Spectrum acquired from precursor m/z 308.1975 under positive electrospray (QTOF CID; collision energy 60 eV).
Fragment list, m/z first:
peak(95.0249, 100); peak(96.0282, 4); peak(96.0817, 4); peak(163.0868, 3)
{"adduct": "[M+H]+", "formula": "C16H25N3O3", "smiles": "COCC1(O)CCN(C(=O)c2ccn(C3CCCC3)n2)CC1"}
